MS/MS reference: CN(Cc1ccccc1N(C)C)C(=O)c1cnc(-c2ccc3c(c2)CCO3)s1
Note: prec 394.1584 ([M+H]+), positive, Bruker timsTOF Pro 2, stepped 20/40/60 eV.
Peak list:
# tall [above 30% of base peak]
134.097 [C9H12N+]
# medium [5-30%]
91.055 [C7H7+] 118.066 [C8H8N+] 119.073 [C8H9N+] 202.033 [C11H8NOS+] 230.027 [C12H8NO2S+] 394.159 [C22H24N3O2S+]
CCS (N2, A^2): 201.3
